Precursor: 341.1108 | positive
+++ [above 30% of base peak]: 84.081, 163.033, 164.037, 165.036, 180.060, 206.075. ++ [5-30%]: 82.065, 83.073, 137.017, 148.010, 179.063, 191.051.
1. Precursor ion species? [M+H]+
2. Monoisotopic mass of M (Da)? 340.1028
3. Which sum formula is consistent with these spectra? C14H20N4O2S2
4. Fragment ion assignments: 206.075 C10H12N3S+, 180.060 C8H10N3S+, 163.033 C8H7N2S+, 148.010 C7H4N2S+, 84.081 C5H10N+
5. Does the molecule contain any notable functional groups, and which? sulfonamide, piperidine, thiophene, pyrimidine
6. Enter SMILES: C1CC(Nc2ncnc3sc(CC)cc23)CCN1S(C)(=O)=O
7. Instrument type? Bruker timsTOF Pro 2
8. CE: 60 eV
9. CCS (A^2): 175.6
